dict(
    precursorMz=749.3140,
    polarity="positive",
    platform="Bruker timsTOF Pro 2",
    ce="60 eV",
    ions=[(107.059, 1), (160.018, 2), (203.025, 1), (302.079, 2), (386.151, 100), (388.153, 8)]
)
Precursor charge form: [2M+Na]+. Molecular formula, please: C18H25N3O3S. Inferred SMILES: Cc1cc(C(=O)NC(c2nc(C(C)C)no2)C2CCOCC2)c(C)s1. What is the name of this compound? 2,5-dimethyl-N-[(oxan-4-yl)[3-(propan-2-yl)-1,2,4-oxadiazol-5-yl]methyl]thiophene-3-carboxamide.
